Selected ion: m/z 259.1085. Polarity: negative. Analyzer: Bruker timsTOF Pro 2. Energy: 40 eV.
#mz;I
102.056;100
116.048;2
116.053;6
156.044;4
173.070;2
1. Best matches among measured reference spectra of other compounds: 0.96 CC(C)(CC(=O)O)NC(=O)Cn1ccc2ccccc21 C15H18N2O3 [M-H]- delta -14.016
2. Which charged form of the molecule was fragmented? [M-H]-
3. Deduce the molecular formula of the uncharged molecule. C14H16N2O3
4. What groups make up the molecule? carboxylic acid; amide; benzene ring; indole
5. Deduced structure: CC(CC(=O)O)NC(=O)Cn1ccc2ccccc21
